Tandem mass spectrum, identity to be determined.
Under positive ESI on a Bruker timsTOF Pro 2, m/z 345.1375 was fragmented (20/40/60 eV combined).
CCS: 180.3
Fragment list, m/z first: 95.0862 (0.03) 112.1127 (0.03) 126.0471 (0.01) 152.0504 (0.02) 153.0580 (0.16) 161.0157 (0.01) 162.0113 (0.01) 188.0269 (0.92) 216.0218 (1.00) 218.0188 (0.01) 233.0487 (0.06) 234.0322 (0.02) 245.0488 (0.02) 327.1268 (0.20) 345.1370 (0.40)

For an [M+H]+ ion, the uncharged species has mass 345.1375 - 1.0073 = 344.1302 Da.
Mass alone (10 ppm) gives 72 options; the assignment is C19H21ClN2O2, error +3.1 ppm, RDBE 10.
The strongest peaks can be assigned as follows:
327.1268 C19H20ClN2O+, loss of water (H2O)
233.0487 C12H10ClN2O+, loss of C7H12O
216.0218 C12H7ClNO+, loss of C7H15NO
188.0269 C11H7ClN+, loss of C8H15NO2
153.0580 C11H7N+, loss of C8H15ClNO2
Record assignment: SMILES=CCC1(CO)CCCN1C(=O)c1cc(-c2ccccn2)ccc1Cl; formula=C19H21ClN2O2
